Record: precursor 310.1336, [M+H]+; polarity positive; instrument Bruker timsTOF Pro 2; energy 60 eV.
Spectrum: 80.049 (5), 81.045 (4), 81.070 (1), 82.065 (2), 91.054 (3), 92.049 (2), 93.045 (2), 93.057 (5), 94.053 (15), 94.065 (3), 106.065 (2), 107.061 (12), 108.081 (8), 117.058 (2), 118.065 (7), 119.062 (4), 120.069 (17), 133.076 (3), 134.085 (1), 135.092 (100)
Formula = C13H19N5O2S
Smiles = Cc1nc(S(=O)(=O)NCc2cn3c(n2)CCCC3)cn1C
Name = N-({5H,6H,7H,8H-imidazo[1,2-a]pyridin-2-yl}methyl)-1,2-dimethyl-1H-imidazole-4-sulfonamide
